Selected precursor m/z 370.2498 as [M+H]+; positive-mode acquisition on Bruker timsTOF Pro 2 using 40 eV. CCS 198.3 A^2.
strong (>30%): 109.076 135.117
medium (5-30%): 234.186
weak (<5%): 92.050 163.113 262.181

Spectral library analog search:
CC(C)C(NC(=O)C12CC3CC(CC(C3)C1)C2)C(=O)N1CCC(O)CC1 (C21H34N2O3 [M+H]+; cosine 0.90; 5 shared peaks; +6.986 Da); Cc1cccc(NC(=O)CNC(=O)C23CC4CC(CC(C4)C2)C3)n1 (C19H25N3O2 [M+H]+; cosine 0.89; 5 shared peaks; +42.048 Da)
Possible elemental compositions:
C16H37Cl2N5 (-0.2 ppm), C22H31N3O2 (+2.4 ppm), C18H27N9 (+9.7 ppm); 32 CHNOPSFCl formulas within 10 ppm
What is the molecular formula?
C22H31N3O2
Identify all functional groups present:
amide, pyridine
What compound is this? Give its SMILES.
Cc1cccc(NC(=O)C(NC(=O)C23CC4CC(CC(C4)C2)C3)C(C)C)n1
